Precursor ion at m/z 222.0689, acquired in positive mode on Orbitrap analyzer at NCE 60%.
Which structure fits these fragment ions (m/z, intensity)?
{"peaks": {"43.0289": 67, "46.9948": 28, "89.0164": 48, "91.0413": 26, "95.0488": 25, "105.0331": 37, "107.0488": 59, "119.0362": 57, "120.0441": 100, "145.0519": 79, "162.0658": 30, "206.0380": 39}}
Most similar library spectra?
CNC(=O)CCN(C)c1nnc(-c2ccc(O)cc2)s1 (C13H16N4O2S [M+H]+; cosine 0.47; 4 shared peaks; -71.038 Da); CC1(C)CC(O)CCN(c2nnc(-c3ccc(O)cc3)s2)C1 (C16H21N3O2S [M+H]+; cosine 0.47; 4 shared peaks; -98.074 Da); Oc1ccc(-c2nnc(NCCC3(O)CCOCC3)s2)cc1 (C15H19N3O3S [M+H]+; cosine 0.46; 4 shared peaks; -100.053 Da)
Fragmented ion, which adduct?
[M+H]+
What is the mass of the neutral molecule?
221.0623
Proposed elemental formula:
C10H11N3OS
Main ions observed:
206.0380 C9H8N3OS+, 162.0658 C8H8N3O+, 107.0488 C7H7O+, 105.0331 C7H5O+, 95.0488 C6H7O+, 46.9948 CH3S+
Key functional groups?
methoxy; thioether; benzene ring
What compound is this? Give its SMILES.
COc1ccccc1-c1nc(SC)n[nH]1
